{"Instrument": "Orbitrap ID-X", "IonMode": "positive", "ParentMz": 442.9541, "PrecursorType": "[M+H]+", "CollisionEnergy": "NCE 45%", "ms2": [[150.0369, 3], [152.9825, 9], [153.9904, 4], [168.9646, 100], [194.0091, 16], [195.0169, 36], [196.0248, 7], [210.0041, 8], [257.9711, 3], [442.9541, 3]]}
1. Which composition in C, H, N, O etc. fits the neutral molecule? C16H15BrN2O2S3
2. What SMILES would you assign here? Cc1nc(-c2cc(S(=O)(=O)NCc3ccc(Br)cc3)c(C)s2)cs1
